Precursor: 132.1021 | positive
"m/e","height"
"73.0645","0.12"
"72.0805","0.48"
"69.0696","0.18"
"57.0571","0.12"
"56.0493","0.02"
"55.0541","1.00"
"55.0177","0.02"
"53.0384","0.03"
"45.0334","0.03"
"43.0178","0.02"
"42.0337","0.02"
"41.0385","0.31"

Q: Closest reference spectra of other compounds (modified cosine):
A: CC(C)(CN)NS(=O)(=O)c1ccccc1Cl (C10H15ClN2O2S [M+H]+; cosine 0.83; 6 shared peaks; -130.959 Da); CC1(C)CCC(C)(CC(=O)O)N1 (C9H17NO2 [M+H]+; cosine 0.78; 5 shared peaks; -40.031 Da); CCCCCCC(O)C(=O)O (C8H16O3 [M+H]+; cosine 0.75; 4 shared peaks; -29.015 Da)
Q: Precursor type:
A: [M+H]+
Q: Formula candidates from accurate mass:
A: C6H13NO2 (+1.5 ppm)
Q: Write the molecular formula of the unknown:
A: C6H13NO2
Q: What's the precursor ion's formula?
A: C6H14NO2+
Q: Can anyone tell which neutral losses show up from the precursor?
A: C2H4O2 (acetic acid) to 72.0805
Q: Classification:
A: Amino acids, peptides, and analogues
Q: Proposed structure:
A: C(N)(CC(=O)O)C(C)C
Q: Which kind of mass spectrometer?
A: Orbitrap ID-X
Q: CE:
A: NCE 60%
